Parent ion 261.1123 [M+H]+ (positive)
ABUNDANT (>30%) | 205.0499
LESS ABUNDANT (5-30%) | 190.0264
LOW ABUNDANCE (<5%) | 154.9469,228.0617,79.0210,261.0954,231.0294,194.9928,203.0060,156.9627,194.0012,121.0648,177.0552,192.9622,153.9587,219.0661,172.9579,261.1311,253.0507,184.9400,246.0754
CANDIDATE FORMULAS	C6H18FN4O4P (+0.2 ppm), C15H16O4 (+0.6 ppm), C10H17ClN4O2 (+3.9 ppm), C9H17N4O3P (+4.6 ppm); 11 CHNOPSFCl formulas within 5 ppm
FORMULA	C15H16O4
FRAGMENTS	205.0499 C11H9O4+, 190.0264 C10H6O4+
CLASS	Phenylpropanoids and polyketides > Coumarins and derivatives > Hydroxycoumarins
NP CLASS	Shikimates and Phenylpropanoids > Coumarins > Simple coumarins
GROUPS	phenol, methoxy, benzene ring, prenyl
SMILES	COc1cc2ccc(=O)oc2c(CC=C(C)C)c1O
NAME	Cedrelopsin
REPORTED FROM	Clausena excavata, Cedrelopsis grevei
INSTRUMENT	Orbitrap ID-X
COLLISION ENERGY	NCE 30%
